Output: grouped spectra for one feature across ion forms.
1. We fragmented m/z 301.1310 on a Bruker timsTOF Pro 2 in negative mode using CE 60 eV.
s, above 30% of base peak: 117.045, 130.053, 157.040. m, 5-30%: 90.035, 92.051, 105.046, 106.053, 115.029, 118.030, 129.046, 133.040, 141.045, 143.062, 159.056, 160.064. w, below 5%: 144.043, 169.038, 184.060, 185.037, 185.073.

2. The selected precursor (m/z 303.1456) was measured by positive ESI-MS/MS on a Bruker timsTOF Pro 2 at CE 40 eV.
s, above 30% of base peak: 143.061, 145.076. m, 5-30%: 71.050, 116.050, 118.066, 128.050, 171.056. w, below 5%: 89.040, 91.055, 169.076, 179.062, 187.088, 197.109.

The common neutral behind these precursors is 302.1383 from 301.1310 as [M-H]-, 302.1383 from 303.1456 as [M+H]+.
Chemical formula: C15H18N4O3
Determine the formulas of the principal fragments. from the [M+H]+ precursor, 143.061 C9H7N2+; 128.050 C9H6N+; 118.066 C8H8N+; 116.050 C8H6N+; 71.050 C4H7O+
Structure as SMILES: O=C(CC1CCCO1)Nc1ccc(-n2cc(CO)nn2)cc1
